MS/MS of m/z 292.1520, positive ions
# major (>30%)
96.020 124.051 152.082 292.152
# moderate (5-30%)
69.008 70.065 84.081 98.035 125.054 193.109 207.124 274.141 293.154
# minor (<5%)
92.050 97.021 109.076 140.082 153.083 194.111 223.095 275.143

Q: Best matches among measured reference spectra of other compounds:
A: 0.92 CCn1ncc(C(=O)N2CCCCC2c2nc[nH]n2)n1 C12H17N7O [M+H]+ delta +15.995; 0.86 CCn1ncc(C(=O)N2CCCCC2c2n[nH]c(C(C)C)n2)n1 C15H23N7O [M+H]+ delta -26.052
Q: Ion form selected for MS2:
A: [M+H]+
Q: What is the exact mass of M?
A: 291.1444
Q: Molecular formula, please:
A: C12H17N7O2
Q: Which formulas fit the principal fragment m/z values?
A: 152.082 C7H10N3O+, 124.051 C5H6N3O+, 96.020 C3H2N3O+
Q: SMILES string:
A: C1CCC(c2nc(=O)[nH][nH]2)N(C(=O)c2cnn(CC)n2)C1
Q: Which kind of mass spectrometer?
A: Bruker timsTOF Pro 2
Q: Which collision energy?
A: stepped 20/40/60 eV
Q: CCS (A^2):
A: 166.4
